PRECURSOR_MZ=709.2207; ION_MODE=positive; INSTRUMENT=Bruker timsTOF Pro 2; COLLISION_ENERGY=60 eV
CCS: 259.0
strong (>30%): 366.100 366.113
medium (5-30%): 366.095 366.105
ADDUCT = [2M+Na]+
NEUTRAL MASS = 343.1144
FORMULA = C15H16F3N3O3
